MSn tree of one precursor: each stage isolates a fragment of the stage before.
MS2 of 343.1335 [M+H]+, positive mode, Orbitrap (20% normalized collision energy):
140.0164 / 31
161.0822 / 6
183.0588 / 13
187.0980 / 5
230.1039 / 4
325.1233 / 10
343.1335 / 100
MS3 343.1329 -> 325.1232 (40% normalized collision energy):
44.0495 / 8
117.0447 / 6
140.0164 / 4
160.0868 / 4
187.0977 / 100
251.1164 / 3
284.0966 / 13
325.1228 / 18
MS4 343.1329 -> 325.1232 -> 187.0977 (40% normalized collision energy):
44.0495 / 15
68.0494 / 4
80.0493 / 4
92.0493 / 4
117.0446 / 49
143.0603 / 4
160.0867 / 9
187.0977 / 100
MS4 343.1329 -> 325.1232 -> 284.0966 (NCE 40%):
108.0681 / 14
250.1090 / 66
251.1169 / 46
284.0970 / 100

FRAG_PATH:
C16H19N6OS+ -(H2O)-> C16H17N6S+ -(C6H6N2S)-> C10H11N4+
C16H19N6OS+ -(H2O)-> C16H17N6S+ -(C2H3N)-> C14H14N5S+
Formula: C16H18N6OS
Smiles: Cc1nc(C)c(C(=O)NCCNc2cc(-n3cccc3)ncn2)s1
